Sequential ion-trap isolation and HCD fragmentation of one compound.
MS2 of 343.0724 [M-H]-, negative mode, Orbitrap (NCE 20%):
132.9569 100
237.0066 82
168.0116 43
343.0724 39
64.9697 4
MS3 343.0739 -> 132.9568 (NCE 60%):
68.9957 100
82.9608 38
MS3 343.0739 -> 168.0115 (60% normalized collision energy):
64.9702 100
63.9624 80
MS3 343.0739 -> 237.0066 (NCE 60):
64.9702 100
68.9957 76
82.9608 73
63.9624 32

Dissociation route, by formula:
C15H14F3N2O2S- -(C14H14N2)-> CF3O2S-
C15H14F3N2O2S- -(C8H8F3N)-> C7H6NO2S-
Proposed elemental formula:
C15H15F3N2O2S
Canonical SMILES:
NC(c1ccccc1)C(NS(=O)(=O)C(F)(F)F)c1ccccc1
